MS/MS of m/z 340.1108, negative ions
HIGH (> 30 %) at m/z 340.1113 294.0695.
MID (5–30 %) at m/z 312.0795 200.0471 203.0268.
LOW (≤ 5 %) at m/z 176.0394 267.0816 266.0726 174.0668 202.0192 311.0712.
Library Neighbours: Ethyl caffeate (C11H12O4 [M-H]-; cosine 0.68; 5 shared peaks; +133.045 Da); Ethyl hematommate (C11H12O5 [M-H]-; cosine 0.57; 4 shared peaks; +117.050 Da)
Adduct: [M-H]-
Formula: C18H16FN3O3
Fragments: 312.0795 C16H11FN3O3-; 294.0695 C16H9FN3O2-; 203.0268 C10H4FN2O2-; 176.0394 C9H5FN2O-
Smiles: CCOc1c(F)cccc1-c1nc(CC(=O)Nc2ccccc2)no1
Instrument: Bruker timsTOF Pro 2
Collision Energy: 20 eV
Ccs: 180.8
